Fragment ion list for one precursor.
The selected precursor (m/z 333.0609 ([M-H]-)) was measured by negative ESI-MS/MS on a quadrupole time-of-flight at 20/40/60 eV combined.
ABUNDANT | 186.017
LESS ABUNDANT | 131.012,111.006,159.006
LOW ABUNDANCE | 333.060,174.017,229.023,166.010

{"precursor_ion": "C15H8F3N4O2-", "fragments": "186.017 C8H3F3NO-, 174.017 C7H3F3NO-, 159.006 C7H2F3O-, 131.012 C6H2F3-, 111.006 C6HF2-", "formula": "C15H9F3N4O2", "groups": "amide, benzene ring, pyridine, aryl fluoride", "smiles": "O=C(NCc1nc(-c2ccccn2)no1)c1cc(F)c(F)c(F)c1"}
